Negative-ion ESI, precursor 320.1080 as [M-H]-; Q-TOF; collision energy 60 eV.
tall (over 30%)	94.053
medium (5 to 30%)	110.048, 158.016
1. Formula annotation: C15H19N3O3S
2. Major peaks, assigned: 94.053 C5H6N2-
3. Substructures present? sulfonamide; benzene ring; morpholine; pyrazole
4. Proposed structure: O=S(=O)(c1c(C)n[nH]c1C)N1CCOC(c2ccccc2)C1
